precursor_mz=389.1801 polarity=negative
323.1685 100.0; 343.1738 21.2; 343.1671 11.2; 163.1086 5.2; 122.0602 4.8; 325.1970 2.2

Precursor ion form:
[M+HCOO]-
Formula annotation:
C16H23F3N4O
Fragment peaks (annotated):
343.1738 C16H22F3N4O-; 323.1685 C16H21F2N4O-; 122.0602 C7H8NO-
Top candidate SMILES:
Cn1nc(C2CC2)cc1CNC(=O)C1CCN(CC(F)(F)F)CC1
Name:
N-[(3-cyclopropyl-1-methyl-1H-pyrazol-5-yl)methyl]-1-(2,2,2-trifluoroethyl)piperidine-4-carboxamide
Which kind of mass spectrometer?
Bruker timsTOF Pro 2
CE:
40 eV
CCS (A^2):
197.6
